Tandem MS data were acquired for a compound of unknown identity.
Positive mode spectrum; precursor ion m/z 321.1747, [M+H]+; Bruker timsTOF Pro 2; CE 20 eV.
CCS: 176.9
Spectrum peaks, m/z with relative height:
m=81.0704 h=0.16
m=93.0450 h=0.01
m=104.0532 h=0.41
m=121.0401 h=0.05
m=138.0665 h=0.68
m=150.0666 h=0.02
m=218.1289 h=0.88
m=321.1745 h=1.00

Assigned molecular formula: C16H24N4OS
Suggested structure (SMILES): Cc1cnc(C(=O)NCC2(N3CCSCC3)CCCC2)cn1
